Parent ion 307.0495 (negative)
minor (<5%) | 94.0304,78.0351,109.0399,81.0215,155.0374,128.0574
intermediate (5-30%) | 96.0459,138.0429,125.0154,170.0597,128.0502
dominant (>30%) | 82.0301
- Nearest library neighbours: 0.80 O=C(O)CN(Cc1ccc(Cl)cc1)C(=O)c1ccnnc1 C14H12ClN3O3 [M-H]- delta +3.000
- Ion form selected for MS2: [M-H]-
- Possible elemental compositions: C14H13ClN2O4 (+1.3 ppm), C6H18Cl2N6O2S (-6.9 ppm), C8H18Cl2N2O6 (+8.4 ppm); 79 CHNOPSFCl formulas within 10 ppm
- Neutral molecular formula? C14H13ClN2O4
- What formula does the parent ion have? C14H12ClN2O4-
- Can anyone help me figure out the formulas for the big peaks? 138.0429 C6H6N2O2-; 94.0304 C5H4NO-; 82.0301 C4H4NO-
- What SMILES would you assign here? c1(C(=O)N(CC(=O)O)Cc2ccccc2Cl)cc(C)on1
- MS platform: Bruker timsTOF Pro 2
- CE: 40 eV
- Collision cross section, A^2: 173.0
